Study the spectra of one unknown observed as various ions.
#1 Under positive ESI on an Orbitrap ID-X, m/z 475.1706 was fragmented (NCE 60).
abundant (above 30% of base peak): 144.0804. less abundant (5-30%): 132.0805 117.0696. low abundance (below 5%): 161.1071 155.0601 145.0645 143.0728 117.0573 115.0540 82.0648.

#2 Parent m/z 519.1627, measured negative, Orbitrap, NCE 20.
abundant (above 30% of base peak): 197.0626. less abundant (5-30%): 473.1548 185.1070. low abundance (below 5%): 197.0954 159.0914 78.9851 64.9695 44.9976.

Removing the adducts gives 474.1633 from 475.1706 as [M+H]+, 474.1645 from 519.1627 as [M+HCOO]-.
Question: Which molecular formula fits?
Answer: C24H30N2O4S2
Question: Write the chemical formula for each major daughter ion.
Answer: from the [M+H]+ precursor, 144.0804 C10H10N+, 143.0728 C10H9N+, 132.0805 C9H10N+, 117.0696 C9H9+
Question: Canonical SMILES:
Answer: CC(C)(C)c1ccc(S(=O)(=O)C2CS(=O)(=O)CC2NCCc2c[nH]c3ccccc23)cc1
